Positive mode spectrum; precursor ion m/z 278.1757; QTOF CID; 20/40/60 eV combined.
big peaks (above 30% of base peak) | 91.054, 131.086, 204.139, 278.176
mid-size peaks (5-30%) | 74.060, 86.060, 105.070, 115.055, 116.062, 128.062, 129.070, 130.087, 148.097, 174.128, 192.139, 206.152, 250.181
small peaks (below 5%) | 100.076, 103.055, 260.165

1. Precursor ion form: [M+H]+
2. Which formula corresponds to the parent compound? C16H23NO3
3. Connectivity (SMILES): CCOCC(=O)N1CCOC(CCc2ccccc2)C1
